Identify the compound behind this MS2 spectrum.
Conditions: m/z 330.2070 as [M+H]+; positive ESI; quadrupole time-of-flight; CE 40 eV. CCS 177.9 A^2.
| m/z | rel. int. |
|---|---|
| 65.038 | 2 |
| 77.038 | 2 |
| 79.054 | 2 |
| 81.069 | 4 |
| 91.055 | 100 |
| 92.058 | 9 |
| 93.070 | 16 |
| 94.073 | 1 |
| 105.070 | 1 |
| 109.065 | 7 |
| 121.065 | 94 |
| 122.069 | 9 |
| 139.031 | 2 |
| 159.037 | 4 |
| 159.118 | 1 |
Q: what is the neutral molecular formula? C20H27NO3. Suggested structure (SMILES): COc1ccccc1CN(CC1CCCO1)C(=O)C1C2CCCC21.
